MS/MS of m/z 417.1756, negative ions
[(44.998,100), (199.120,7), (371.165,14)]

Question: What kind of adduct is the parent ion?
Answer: [M+HCOO]-
Question: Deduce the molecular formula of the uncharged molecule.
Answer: C17H23F3N4O2
Question: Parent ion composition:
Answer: C18H24F3N4O4-
Question: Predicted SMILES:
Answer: NC(=O)NCC1CCCN(C(=O)NCCc2ccccc2C(F)(F)F)C1
Question: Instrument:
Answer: Orbitrap ID-X
Question: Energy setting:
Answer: 20% (normalized)
